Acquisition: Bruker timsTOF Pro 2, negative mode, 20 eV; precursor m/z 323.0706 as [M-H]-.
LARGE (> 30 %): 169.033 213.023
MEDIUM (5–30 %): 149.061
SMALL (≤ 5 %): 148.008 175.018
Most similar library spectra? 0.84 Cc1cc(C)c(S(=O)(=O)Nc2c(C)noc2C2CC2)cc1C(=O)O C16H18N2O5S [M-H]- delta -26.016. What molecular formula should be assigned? C14H16N2O5S. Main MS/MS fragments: 213.023 C9H9O4S-; 169.033 C8H9O2S-; 149.061 C9H9O2-. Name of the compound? 5-[(5-ethyl-1,2-oxazol-4-yl)sulfamoyl]-2,3-dimethylbenzoic acid. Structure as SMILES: CCc1oncc1NS(=O)(=O)c1cc(C)c(C)c(C(=O)O)c1.
